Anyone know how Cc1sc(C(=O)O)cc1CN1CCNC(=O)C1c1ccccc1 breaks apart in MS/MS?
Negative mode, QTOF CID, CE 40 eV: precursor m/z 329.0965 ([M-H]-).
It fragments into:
| Product m/z | intensity | annotation |
| :--- | :--- | :--- |
| 96.0032 | 61 | C5H4S- |
| 109.0125 | 126 | C6H5S- |
| 173.0736 | 999 | C10H9N2O- |
| 285.1072 | 385 | C16H17N2OS- |
